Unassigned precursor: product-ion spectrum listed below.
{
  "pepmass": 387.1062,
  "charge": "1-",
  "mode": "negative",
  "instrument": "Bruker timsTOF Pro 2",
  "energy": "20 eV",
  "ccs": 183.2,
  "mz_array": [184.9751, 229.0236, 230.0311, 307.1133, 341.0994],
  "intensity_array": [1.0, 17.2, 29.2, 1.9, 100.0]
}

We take [M+HCOO]-, so the intact neutral weighs 387.1062 - 44.9982 = 342.1080 Da.
Taking C15H22N2O3S2 from the 84 candidates at 10 ppm (+2.4 ppm error, RDBE 6).
Explaining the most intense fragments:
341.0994 C15H21N2O3S2-, loss of formic acid from the adduct (CH2O2)
230.0311 C9H12NO2S2-, loss of C7H11NO3
Assign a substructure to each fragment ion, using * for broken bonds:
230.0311 *SCc1cccc(S(=O)(=O)N(C)C)c1
The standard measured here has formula C15H22N2O3S2 and structure CC(SCc1cccc(S(=O)(=O)N(C)C)c1)C(=O)NC1CC1.
